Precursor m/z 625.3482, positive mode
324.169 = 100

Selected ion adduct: [2M+Na]+. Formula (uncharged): C17H23N3O2. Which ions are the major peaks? 324.169 C17H23N3NaO2+. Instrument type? Bruker timsTOF Pro 2. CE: 40 eV. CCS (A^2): 256.9.
